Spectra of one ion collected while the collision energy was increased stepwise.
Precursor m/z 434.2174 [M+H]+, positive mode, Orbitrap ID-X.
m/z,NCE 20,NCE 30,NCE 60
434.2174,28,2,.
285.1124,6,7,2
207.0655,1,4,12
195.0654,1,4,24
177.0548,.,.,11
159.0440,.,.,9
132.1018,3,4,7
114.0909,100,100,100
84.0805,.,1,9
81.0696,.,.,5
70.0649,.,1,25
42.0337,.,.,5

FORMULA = C23H31NO7
CLASS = Isocoumarans / Isobenzofuranones
SMILES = COc1c(C)c2c(c(O)c1CC=C(C)CCC(=O)OCCN1CCOCC1)C(=O)OC2
NAME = mycophenolate mofetil
